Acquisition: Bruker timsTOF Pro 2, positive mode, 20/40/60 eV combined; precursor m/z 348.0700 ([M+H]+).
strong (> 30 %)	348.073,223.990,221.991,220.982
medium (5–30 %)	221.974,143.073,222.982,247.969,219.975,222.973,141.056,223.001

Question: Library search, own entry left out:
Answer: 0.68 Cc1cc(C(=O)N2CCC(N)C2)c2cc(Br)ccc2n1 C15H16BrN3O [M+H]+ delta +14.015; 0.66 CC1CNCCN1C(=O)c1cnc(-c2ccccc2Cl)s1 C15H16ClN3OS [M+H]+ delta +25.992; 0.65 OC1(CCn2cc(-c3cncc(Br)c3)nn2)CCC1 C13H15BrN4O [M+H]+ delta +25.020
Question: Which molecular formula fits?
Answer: C16H18BrN3O
Question: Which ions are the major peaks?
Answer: 221.991 C10H9BrN+; 220.982 C10H8BrN+; 143.073 C10H9N+
Question: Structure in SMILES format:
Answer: Cc1cc(C(=O)N2CCC(CN)C2)c2cc(Br)ccc2n1
